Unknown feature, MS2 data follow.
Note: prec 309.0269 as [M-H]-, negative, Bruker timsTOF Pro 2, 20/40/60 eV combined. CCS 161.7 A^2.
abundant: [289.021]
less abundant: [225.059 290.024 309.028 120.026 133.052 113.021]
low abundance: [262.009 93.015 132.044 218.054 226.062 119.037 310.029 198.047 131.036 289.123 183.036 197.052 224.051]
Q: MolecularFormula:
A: C12H8F2N4O2S
Q: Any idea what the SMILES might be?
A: c1cc(F)cc(F)c1S(=O)(=O)Nc1ccc2nncn2c1
